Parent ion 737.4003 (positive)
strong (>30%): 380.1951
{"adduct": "[2M+Na]+", "neutral_mass": "357.2052", "formula": "C20H27N3O3", "fragments": "380.1951 C20H27N3NaO3+", "instrument": "Bruker timsTOF Pro 2", "collision_energy": "60 eV", "ccs": "261.9"}
